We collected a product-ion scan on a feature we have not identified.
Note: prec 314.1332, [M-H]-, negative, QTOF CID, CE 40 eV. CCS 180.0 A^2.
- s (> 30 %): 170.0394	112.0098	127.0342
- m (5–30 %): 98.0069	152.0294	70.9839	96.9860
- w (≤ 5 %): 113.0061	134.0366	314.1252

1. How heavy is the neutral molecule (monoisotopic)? 315.1405
2. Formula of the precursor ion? C17H20N3OS-
3. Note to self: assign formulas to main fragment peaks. 170.0394 C6H8N3OS-; 152.0294 C6H6N3S-; 127.0342 C5H7N2S-; 112.0098 C4H4N2S-; 98.0069 C4H4NS-
4. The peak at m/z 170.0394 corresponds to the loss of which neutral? C11H12
5. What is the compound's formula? C17H21N3OS
6. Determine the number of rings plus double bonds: 9
7. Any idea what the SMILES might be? CNc1snc(C)c1C(=O)NCC1CCCc2ccccc21
